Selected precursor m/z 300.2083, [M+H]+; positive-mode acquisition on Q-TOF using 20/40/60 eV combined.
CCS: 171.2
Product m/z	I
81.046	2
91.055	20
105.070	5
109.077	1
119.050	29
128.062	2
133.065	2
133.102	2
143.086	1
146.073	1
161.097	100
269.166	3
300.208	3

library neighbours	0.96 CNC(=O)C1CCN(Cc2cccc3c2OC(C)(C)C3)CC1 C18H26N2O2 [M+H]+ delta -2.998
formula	C18H25N3O
precursor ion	C18H26N3O+
smiles	CCn1nccc1CN(C)Cc1cccc2c1OC(C)(C)C2
